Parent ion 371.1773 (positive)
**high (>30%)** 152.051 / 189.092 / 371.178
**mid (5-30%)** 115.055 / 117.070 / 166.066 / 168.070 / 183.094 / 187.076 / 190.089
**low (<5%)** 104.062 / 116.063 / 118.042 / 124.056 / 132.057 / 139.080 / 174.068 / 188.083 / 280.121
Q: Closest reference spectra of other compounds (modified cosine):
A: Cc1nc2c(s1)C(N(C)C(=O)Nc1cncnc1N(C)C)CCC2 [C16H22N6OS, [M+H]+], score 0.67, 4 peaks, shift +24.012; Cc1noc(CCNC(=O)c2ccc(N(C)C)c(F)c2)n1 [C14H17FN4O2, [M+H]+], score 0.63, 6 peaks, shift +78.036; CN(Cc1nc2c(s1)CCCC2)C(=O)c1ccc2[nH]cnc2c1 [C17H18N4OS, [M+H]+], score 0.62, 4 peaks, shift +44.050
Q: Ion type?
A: [M+H]+
Q: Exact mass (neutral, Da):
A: 370.1693
Q: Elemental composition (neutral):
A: C21H23FN2O3
Q: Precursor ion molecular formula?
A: C21H24FN2O3+
Q: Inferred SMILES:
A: C1CC1C(NC(=O)c1ccc(N(C)C)cc1F)c1ccc2c(c1)OCCO2
Q: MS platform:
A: Bruker timsTOF Pro 2
Q: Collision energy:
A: 20/40/60 eV combined
Q: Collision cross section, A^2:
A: 272.5
